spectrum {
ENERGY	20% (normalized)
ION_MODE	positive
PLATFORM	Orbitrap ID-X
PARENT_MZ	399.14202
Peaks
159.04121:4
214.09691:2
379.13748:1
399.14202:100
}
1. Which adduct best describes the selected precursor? [M+H]+
2. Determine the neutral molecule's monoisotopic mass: 398.1354
3. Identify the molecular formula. C21H17F3N4O
4. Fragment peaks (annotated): 159.04121 C8H6F3+
5. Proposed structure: Cc1ccc(-n2ncc3c(=O)n(Cc4cccc(C(F)(F)F)c4)cnc32)c(C)c1
